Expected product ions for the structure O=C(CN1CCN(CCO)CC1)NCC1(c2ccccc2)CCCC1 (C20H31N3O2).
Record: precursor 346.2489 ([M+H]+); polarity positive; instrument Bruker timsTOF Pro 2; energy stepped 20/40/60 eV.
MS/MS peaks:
[[70.0653,12%][C4H8N+] [91.0546,3%][C7H7+] [97.0765,4%][C5H9N2+] [98.0842,22%][C5H10N2+] [100.0760,28%][C5H10NO+] [128.0948,3%][C6H12N2O+] [143.1187,62%][C7H15N2O+] [346.2498,100%][C20H32N3O2+]]
